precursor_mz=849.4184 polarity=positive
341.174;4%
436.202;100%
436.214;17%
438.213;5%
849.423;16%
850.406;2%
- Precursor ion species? [2M+Na]+
- Neutral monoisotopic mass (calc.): 413.2137
- What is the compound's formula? C23H31N3O2S
- MS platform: Bruker timsTOF Pro 2
- CE: 20 eV
- Collision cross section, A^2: 285.8
